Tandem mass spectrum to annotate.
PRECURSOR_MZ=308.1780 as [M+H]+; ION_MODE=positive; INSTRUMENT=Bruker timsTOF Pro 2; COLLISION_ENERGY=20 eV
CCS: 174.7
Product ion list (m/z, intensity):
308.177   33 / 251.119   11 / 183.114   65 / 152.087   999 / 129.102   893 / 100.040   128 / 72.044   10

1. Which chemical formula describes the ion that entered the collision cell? C16H23FN3O2+
2. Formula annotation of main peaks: 183.114 C9H15N2O2+, 152.087 C9H11FN+, 129.102 C6H13N2O+, 100.040 C4H6NO2+
3. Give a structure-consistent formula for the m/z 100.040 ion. C4H6NO2+
4. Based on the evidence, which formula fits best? C16H22FN3O2
5. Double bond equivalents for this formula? 7
6. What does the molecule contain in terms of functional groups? amide; aniline nitrogen; benzene ring; aryl fluoride
7. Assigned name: N-[(cyclopropylcarbamoyl)methyl]-2-[(4-fluoro-3-methylphenyl)amino]-N-methylpropanamide
8. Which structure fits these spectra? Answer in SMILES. Cc1cc(NC(C)C(=O)N(C)CC(=O)NC2CC2)ccc1F
